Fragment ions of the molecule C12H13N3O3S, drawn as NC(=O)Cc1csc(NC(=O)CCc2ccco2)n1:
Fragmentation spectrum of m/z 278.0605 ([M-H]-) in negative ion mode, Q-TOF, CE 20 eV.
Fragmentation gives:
**above 30% of base peak** 235.0549,113.0181
**5-30%** 278.0610,163.0519
CCS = 167.2
